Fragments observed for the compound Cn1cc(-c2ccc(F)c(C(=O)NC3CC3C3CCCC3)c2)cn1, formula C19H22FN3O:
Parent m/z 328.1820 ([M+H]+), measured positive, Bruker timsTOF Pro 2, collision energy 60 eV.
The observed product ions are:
[101.0392]=25;[107.0298]=42;[120.0376]=9;[121.0453]=27;[128.0505]=22;[134.0408]=100;[146.0424]=15;[148.0564]=83;[155.0610]=19;[160.0438]=51;[173.0517]=9;[174.0594]=19;[175.0672]=46;[176.0749]=57;[203.0622]=13
Ion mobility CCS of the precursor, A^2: 197.6
